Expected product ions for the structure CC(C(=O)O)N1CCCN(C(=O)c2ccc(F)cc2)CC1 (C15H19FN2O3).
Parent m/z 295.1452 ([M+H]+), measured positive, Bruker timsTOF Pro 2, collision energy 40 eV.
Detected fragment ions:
95.030: 22
123.025: 100
180.083: 3
192.083: 6
